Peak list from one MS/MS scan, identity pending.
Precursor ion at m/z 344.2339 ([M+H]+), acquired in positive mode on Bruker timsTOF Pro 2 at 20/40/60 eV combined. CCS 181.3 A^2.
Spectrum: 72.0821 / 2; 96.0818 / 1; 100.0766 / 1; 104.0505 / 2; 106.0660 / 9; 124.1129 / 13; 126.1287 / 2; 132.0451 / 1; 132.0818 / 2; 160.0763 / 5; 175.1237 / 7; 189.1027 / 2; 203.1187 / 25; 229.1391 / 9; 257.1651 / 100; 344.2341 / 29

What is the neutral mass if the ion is [M+H]+? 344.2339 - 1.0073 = 343.2266 Da.
10 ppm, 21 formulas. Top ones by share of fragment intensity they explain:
C20H29N3O2 +1.9 ppm, 95%
C18H34NO3P -2.9 ppm, 89%
C16H25N9 +9.7 ppm, 94%
Peak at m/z 132.0451: consistent with C8H6NO+ from C20H29N3O2, impossible for C16H25N9.
C20H29N3O2 is favoured by the fragmentation data (+1.9 ppm; RDBE 8).
Diagnostic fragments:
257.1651 C16H21N2O+, loss of morpholine (C4H9NO)
203.1187 C12H15N2O+, loss of C8H15NO
175.1237 C11H15N2+, loss of C9H15NO2
160.0763 C10H10NO+, loss of C10H20N2O
124.1129 C8H14N+, loss of C12H16N2O2
106.0660 C7H8N+, loss of C13H22N2O2
Candidate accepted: O=C1C(N2CCCC(N3CCOCC3)CC2)CCN1c1ccccc1, C20H29N3O2.
